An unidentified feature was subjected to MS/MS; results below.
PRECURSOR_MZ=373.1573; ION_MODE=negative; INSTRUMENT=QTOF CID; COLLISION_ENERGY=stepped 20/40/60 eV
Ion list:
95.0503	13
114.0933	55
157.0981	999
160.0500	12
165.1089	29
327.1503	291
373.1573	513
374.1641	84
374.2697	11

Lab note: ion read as [M+HCOO]-, so M = 373.1573 - 44.9982 = 328.1591 Da.
41 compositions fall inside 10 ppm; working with C16H22F2N2O3 (-2.3 ppm; RDBE 6).
The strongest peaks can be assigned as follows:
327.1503 C16H21F2N2O3-, loss of formic acid from the adduct (CH2O2)
157.0981 C7H13N2O2-, loss of C10H10F2O3
114.0933 C6H12NO-, loss of C11H11F2NO4
For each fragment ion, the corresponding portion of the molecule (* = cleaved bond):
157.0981 *NC(=O)NCC1CCCC1O
114.0933 *NCC1CCCC1O
Compound: O=C(NCCc1ccc(OC(F)F)cc1)NCC1CCCC1O; Formula: C16H22F2N2O3
